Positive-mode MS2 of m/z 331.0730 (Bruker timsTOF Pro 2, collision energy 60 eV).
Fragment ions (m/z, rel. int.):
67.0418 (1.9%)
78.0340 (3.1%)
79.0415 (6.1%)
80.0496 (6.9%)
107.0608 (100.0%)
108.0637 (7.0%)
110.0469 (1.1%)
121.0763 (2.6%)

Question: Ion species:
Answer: [M+H]+
Question: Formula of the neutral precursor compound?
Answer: C14H13F3N2O2S
Question: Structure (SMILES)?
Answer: CCN(c1cccnc1)S(=O)(=O)c1cccc(C(F)(F)F)c1
